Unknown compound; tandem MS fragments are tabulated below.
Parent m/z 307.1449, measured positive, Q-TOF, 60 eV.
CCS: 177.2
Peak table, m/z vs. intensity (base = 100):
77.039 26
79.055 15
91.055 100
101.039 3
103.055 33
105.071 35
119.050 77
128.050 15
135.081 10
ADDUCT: [M+H]+
FORMULA: C19H18N2O2
SMILES: COCc1ccc(CNC(=O)c2nccc3ccccc23)cc1
